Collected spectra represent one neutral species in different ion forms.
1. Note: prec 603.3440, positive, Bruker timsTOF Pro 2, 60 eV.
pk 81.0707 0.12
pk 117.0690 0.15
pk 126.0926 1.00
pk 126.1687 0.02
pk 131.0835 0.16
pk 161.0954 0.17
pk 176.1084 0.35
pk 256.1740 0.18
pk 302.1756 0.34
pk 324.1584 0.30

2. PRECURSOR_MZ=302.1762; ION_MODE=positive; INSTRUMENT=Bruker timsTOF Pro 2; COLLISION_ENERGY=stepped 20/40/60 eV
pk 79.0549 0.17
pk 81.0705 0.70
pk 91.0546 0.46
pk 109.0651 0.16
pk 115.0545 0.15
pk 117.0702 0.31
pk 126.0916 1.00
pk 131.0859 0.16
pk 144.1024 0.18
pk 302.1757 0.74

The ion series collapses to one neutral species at 301.1684 from 603.3440 as [2M+H]+; 301.1689 from 302.1762 as [M+H]+.
{"formula": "C18H23NO3", "fragments": "from the [2M+H]+ precursor, 302.1756 C18H24NO3+; 256.1740 C17H22NO+; 176.1084 C11H14NO+; 161.0954 C11H13O+; 126.0926 C7H12NO+", "smiles": "O=C(O)C1CCC(NC(=O)CC(C=C)c2ccccc2)CC1"}
